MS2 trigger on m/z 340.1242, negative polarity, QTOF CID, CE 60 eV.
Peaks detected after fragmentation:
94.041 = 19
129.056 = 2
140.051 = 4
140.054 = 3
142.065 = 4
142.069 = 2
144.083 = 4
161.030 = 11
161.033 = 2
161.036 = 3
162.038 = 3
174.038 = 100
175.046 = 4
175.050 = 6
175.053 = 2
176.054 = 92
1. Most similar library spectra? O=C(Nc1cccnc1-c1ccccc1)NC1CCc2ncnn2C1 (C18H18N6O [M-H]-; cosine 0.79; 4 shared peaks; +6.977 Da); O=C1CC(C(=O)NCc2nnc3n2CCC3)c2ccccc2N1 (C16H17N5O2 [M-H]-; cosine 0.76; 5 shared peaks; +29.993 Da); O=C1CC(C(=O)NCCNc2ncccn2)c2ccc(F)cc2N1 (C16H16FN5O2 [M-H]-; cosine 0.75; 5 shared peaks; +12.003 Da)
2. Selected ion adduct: [M-H]-
3. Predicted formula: C17H19N5OS
4. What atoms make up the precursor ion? C17H18N5OS-
5. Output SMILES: Cc1cc(C)c2c(C)c(C(=O)NCCNc3cnccn3)sc2n1
